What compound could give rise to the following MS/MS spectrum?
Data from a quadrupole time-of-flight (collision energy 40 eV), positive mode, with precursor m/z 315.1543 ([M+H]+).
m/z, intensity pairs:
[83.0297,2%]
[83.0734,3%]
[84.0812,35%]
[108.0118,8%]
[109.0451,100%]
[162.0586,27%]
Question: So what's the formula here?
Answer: C15H23FN2O2S
Question: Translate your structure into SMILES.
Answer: CC(Cc1ccccc1F)NCC1CCCN1S(C)(=O)=O
Question: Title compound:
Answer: [1-(2-fluorophenyl)propan-2-yl]({[(2R)-1-methanesulfonylpyrrolidin-2-yl]methyl})amine
